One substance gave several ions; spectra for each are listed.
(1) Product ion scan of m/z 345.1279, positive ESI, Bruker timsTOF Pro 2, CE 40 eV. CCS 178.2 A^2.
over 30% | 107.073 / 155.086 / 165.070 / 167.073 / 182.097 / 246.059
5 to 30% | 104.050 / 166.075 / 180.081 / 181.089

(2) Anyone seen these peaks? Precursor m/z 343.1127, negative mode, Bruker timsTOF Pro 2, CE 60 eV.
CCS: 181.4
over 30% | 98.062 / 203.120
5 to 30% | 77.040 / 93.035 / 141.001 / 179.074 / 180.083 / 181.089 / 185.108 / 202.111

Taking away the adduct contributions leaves 344.1206 from 345.1279 as [M+H]+; 344.1200 from 343.1127 as [M-H]-.
Formula	C18H20N2O3S
Fragments	from the [M-H]- precursor, 203.120 C12H15N2O-; 202.111 C12H14N2O-; 141.001 C6H5O2S-; 98.062 C5H8NO-; 93.035 C6H5O-
Smiles	O=C1CCCCN1Cc1cccc(NS(=O)(=O)c2ccccc2)c1
